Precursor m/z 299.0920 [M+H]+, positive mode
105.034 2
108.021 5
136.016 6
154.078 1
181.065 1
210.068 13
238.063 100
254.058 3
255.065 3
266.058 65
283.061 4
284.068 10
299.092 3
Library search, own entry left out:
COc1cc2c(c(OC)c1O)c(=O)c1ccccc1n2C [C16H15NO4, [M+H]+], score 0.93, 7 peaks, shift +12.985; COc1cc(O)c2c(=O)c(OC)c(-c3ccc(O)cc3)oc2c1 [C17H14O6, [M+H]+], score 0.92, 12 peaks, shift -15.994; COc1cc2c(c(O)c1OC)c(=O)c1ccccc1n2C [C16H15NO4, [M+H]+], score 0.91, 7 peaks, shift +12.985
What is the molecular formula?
C17H14O5
Parent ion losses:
CH3 (a methyl radical) to 284.068
Detected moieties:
phenol; methoxy; benzene ring
Structure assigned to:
Mosloflavone
2D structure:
O=c1cc(-c2ccccc2)oc2cc(OC)c(OC)c(O)c12
Which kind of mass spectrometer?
Orbitrap ID-X
Which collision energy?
NCE 45
